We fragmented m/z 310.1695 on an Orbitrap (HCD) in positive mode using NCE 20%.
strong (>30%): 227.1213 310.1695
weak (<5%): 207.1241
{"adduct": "[M+H]+", "neutral_mass": "309.1623", "formula": "C14H23N5OS", "precursor_ion": "C14H24N5OS+", "fragments": "227.1213 C11H19N2OS+", "name": "4-{1-[(1-methyl-1H-1,2,4-triazol-5-yl)methyl]piperidine-3-carbonyl}thiomorpholine", "smiles": "Cn1ncnc1CN1CCCC(C(=O)N2CCSCC2)C1"}
